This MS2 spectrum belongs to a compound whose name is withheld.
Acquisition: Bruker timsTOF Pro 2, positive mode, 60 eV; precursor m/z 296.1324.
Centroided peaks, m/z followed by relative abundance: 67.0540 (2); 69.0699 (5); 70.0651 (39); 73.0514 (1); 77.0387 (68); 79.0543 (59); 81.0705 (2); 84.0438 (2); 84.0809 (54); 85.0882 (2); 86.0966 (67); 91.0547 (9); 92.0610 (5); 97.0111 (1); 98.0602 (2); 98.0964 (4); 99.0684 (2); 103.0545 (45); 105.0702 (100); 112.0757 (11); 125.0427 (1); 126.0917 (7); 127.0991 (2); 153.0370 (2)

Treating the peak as [M+H]+ leaves a neutral of 296.1324 - 1.0073 = 295.1251 Da.
Mass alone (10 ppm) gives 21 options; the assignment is C15H21NO3S, error +3.1 ppm, RDBE 6.
Major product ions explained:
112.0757 C6H10NO+, loss of C9H12O2S
105.0702 C8H9+, loss of C7H13NO3S
103.0545 C8H7+, loss of C7H15NO3S
86.0966 C5H12N+, loss of C10H10O3S
84.0809 C5H10N+, loss of C10H12O3S; tetrahydropyridinium (piperidine type)
77.0387 C6H5+, loss of C9H17NO3S; phenyl
70.0651 C4H8N+, loss of C11H14O3S
Annotation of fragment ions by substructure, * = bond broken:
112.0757 *C(=O)N1CCCCC1
105.0702 *c1ccc(C)c(C)c1
103.0545 *c1ccc(C)c(C)c1
86.0966 *N1CCCCC1
What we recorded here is 2-(3,4-dimethylbenzenesulfonyl)-1-(piperidin-1-yl)ethan-1-one, with formula C15H21NO3S and SMILES Cc1ccc(S(=O)(=O)CC(=O)N2CCCCC2)cc1C.
